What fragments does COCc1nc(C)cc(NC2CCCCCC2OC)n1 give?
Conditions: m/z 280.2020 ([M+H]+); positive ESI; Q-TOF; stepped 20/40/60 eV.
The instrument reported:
-----
67.054 [4] = C5H7+
81.045 [3]
95.061 [3] = C5H7N2+
95.086 [9] = C7H11+
122.072 [13] = C6H8N3+
134.092 [5]
135.104 [4]
154.098 [11] = C7H12N3O+
175.122 [4] = C11H15N2+
216.150 [5] = C13H18N3+
248.176 [19] = C14H22N3O+
280.203 [100] = C15H26N3O2+
-----
